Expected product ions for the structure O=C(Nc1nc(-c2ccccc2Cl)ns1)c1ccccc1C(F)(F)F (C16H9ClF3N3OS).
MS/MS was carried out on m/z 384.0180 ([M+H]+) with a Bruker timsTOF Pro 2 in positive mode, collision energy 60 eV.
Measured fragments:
strong (>30%): 145.0266 173.0216
weak (<5%): 95.0298 138.0112
